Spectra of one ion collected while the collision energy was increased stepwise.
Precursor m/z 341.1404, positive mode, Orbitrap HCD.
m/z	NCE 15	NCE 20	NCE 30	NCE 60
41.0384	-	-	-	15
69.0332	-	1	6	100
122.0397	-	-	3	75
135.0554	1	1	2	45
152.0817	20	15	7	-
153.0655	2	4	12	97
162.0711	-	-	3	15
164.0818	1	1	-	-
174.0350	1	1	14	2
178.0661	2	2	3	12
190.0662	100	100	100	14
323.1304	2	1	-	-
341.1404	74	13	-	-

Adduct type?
[M+H]+
Interpreted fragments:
190.0662 C11H9FNO+; 178.0661 C10H9FNO+; 174.0350 C10H5FNO+; 162.0711 C10H9FN+; 152.0817 C7H10N3O+; 135.0554 C7H7N2O+; 41.0384 C3H5+
Formula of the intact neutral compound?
C18H17FN4O2
Molecular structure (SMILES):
O=C(NCCc1coc(-c2ccc(F)cc2)n1)c1n[nH]c2c1CCC2
